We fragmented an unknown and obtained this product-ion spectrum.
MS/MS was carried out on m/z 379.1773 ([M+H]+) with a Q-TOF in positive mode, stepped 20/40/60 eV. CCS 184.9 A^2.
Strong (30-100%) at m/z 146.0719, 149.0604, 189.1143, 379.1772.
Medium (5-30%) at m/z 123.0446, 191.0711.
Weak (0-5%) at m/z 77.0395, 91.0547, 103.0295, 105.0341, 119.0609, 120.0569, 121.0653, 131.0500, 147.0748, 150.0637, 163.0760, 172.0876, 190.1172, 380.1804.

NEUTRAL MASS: 378.1692
PRECURSOR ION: C21H23N4O3+
FRAGMENTS: 189.1143 C10H13N4+, 149.0604 C9H9O2+, 146.0719 C8H8N3+
DIAGNOSTIC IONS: 77.0395 = phenyl
FORMULA: C21H22N4O3
RDBE: 13
GROUPS: amide; aniline nitrogen; nitrile; benzene ring; pyridine; piperazine
SMILES: N#Cc1ccnc(N2CCN(C(=O)CCc3ccc4c(c3)OCCO4)CC2)c1
